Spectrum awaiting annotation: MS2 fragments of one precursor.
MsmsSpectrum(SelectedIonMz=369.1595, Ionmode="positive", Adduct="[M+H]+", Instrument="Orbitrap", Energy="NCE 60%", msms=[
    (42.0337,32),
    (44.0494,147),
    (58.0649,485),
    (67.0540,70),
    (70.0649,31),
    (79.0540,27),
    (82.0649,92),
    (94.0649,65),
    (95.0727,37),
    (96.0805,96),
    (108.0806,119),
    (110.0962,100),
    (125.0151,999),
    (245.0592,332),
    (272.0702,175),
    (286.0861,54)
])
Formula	C19H21ClN6
Smiles	CN1CC2CN(c3ncnc4c3cnn4Cc3cccc(Cl)c3)CC2C1
